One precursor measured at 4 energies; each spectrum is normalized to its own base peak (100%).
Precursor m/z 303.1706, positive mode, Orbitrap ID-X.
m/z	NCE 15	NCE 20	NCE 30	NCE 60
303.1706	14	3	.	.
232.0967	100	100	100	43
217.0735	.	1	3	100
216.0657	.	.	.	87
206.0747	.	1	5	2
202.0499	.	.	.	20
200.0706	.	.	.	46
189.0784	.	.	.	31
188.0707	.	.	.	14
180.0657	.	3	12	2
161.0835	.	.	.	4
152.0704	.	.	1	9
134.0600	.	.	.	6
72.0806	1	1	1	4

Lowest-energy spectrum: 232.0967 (C13H14NO3+) on top. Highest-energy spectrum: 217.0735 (C12H11NO3+) on top.
1. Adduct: [M+H]+
2. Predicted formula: C17H22N2O3
3. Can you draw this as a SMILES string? COc1ccc(OC)c2c(=O)c(CN3CCCC3)c(C)[nH]c12
